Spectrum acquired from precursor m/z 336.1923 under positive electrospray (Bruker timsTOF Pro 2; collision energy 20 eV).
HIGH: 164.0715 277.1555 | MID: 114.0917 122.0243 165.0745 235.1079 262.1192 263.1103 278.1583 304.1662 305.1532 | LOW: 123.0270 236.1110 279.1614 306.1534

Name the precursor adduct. [M+H]+
Give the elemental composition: C17H25N3O4
Structure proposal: CNC(=O)C1(COC)CCCN1C(=O)c1cccnc1OC(C)C
